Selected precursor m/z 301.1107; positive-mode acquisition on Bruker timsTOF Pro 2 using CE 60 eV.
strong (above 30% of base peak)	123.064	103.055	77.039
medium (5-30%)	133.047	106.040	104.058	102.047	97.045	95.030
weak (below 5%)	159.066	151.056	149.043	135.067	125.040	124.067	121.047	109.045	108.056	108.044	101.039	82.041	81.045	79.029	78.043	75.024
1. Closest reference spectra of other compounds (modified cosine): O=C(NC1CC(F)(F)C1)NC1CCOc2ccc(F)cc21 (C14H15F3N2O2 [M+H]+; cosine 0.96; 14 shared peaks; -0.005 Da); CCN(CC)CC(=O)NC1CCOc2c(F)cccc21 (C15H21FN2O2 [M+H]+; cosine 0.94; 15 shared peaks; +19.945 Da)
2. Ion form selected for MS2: [M+H]+
3. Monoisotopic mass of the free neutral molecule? 300.1023
4. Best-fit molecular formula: C15H13FN4O2
5. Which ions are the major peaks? 133.047 C9H6F+, 106.040 C5H4N3+, 103.055 C8H7+, 97.045 C6H6F+, 95.030 C6H4F+
6. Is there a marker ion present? 109.045 = fluorobenzyl
7. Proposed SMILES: c12cc(F)ccc1OCC(C(=O)Nc1[nH]nc(C)c1C#N)C2
